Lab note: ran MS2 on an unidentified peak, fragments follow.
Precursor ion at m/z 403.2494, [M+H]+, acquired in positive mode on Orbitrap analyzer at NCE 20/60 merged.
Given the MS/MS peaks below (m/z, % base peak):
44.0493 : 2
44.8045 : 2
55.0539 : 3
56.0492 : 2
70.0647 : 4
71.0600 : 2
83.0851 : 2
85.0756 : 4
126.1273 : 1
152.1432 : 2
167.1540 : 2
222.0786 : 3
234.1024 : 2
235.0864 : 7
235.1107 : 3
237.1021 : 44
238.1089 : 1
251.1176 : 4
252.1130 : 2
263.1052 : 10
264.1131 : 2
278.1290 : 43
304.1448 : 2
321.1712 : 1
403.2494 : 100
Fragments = 278.1290 C17H16N3O+, 263.1052 C16H13N3O+, 237.1021 C15H13N2O+
Formula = C25H30N4O
Smiles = c1(OC)ccc(-c2nc(N3CCN(C4CCCCC4)CC3)c3ccccc3n2)cc1
